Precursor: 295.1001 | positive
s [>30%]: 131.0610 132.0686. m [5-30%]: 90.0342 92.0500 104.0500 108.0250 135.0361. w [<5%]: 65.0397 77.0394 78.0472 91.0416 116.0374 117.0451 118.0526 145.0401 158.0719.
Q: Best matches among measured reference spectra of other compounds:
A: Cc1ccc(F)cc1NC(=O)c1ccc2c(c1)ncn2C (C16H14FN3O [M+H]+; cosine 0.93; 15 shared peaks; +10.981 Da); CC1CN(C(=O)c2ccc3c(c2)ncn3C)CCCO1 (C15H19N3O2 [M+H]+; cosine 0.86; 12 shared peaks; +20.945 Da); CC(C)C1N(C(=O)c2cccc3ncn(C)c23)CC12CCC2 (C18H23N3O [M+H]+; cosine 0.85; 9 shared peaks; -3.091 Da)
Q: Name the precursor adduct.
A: [M+H]+
Q: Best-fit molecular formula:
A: C16H11FN4O
Q: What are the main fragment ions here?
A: 132.0686 C8H8N2+, 108.0250 C6H3FN+, 104.0500 C7H6N+
Q: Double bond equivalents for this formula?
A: 13
Q: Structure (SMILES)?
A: Cn1cnc2cc(C(=O)Nc3ccc(F)c(C#N)c3)ccc21
Q: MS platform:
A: Bruker timsTOF Pro 2
Q: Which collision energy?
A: 60 eV
